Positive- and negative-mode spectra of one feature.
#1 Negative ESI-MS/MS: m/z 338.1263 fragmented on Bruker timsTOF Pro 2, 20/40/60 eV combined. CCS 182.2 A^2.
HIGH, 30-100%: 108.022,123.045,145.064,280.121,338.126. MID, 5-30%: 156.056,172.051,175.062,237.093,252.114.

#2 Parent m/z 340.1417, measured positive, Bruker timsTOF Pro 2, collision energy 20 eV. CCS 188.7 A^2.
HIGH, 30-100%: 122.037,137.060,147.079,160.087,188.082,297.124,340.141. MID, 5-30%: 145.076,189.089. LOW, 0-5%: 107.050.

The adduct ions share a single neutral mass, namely 339.1336 from 338.1263 as [M-H]-, 339.1344 from 340.1417 as [M+H]+.
Q: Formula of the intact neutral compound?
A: C17H17N5O3
Q: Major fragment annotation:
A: from the [M-H]- precursor, 280.121 C15H14N5O-; 123.045 C7H7O2-
Q: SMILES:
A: COc1ccccc1OCC(=O)Nc1cccc(-n2nnnc2C)c1
